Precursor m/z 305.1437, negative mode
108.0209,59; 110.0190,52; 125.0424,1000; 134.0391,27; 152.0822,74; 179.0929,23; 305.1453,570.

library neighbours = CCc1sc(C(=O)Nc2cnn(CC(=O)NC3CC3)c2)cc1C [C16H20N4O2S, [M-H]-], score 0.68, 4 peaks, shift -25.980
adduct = [M-H]-
neutral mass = 306.1514
candidate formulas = C15H22N4OS (-1.5 ppm), C14H26O5S (+2.9 ppm), C7H21ClF2N8O (+4.9 ppm); 26 CHNOPSFCl formulas within 10 ppm
formula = C15H22N4OS
precursor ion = C15H21N4OS-
name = N-{1-[2-(dimethylamino)ethyl]-1H-pyrazol-4-yl}-5-ethyl-4-methylthiophene-2-carboxamide
smiles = c1(NC(=O)c2cc(C)c(CC)s2)cnn(CCN(C)C)c1
instrument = Bruker timsTOF Pro 2
collision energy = stepped 20/40/60 eV
ccs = 188.2
